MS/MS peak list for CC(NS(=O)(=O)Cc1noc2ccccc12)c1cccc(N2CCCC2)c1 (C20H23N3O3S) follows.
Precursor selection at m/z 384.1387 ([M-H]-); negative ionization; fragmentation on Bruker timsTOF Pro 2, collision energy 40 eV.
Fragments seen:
63.9623 = 93 (O2S-); 64.9719 = 68 (HO2S-); 93.0354 = 119; 106.0424 = 585; 117.0348 = 129 (C8H5O-); 118.0298 = 1000 (C7H4NO-); 119.0503 = 97; 132.0450 = 82 (C8H6NO-)
